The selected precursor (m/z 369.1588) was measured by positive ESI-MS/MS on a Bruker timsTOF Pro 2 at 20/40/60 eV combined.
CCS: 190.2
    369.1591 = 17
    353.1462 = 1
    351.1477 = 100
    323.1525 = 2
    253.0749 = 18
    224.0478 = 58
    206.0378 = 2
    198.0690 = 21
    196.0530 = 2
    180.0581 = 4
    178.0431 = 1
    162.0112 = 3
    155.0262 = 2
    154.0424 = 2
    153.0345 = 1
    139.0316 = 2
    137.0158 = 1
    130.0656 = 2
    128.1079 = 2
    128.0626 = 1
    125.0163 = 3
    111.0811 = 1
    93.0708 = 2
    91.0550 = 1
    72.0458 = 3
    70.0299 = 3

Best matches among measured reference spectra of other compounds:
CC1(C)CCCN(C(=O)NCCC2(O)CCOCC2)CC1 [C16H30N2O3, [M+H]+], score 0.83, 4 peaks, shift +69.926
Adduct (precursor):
[M+H]+
Neutral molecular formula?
C18H25ClN2O4
Main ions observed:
351.1477 C18H24ClN2O3+; 224.0478 C11H11ClNO2+; 198.0690 C10H13ClNO+; 180.0581 C10H11ClN+; 125.0163 C7H6Cl+
Structural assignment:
CC(C)CC(CNC(=O)N1CCOC(c2cccc(Cl)c2)C1)C(=O)O
